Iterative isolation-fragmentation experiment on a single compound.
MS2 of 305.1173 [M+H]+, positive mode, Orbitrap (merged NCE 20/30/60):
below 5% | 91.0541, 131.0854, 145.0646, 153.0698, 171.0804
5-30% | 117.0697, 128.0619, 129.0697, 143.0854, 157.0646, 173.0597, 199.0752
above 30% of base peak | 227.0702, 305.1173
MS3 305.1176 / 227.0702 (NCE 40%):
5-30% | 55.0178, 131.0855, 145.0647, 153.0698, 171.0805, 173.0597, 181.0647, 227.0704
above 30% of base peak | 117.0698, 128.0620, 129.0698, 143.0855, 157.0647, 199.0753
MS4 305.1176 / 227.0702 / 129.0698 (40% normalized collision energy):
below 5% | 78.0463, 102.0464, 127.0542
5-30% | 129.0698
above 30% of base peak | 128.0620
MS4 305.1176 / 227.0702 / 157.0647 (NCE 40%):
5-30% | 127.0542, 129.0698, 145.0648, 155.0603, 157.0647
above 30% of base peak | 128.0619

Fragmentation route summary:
C20H17O3+, minus C6H6 gives C14H11O3+, minus C3H2O2 gives C11H9O+
FORMULA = C20H16O3
SMILES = O=c1oc2c(c(O)c1Cc1ccccc1)-c1ccccc1CC2
